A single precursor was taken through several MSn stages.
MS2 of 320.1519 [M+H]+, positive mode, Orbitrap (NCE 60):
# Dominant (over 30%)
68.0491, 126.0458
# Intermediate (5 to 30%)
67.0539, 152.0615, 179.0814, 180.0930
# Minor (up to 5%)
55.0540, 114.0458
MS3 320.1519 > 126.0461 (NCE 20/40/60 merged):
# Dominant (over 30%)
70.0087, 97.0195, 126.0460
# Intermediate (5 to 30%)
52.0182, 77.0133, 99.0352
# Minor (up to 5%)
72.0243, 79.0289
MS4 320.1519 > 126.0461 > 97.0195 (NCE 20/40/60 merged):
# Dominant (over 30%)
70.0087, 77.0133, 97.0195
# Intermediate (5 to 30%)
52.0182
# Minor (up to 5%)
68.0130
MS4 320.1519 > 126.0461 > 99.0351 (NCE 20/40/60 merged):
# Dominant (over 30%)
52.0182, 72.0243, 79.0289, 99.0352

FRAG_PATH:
C15H19FN5O2+ -(C10H14N2O2)-> C5H5FN3+ -(CH3N)-> C4H2FN2+
C15H19FN5O2+ -(C10H14N2O2)-> C5H5FN3+ -(CHN)-> C4H4FN2+
Question: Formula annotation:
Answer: C15H18FN5O2
Question: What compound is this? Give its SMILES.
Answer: O=C1CN(C2CCN(c3ncncc3F)CC2)C(=O)N1C1CC1
